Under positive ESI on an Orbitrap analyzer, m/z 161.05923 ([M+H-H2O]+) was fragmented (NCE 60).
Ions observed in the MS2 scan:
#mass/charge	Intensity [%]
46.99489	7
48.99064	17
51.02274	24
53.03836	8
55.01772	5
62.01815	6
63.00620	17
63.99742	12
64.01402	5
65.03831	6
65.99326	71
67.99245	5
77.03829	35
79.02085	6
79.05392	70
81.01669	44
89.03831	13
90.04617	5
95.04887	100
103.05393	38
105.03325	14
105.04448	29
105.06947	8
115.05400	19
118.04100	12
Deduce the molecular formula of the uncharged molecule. C10H10O3. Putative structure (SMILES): CC1COc2c(C(=O)O)cccc21.
